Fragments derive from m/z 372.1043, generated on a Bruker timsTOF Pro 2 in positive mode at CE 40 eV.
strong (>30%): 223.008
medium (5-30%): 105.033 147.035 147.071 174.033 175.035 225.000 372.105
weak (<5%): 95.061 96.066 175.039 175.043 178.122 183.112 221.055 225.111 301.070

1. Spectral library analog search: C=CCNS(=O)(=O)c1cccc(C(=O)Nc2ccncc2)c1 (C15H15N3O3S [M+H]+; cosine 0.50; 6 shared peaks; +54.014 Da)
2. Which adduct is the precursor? [M+Na]+
3. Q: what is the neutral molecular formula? C18H20FNO3S
4. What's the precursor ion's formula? C18H20FNNaO3S+
5. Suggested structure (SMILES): CC(C)Oc1ccccc1CS(=O)CC(=O)Nc1cccc(F)c1
